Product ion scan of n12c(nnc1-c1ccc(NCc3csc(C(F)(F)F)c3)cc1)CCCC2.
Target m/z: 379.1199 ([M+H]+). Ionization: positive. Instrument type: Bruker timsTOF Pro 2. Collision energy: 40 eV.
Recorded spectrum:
big peaks [over 30%]: 214.1222 [C12H14N4+]	379.1210 [C18H18F3N4S+]
mid-size peaks [5 to 30%]: 187.1113 [C11H13N3+]	306.1285	339.1081 [C18H16FN4S+]	359.1146 [C18H17F2N4S+]
small peaks [up to 5%]: 283.0522	315.1425	319.1020 [C18H15N4S+]
CCS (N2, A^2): 193.0
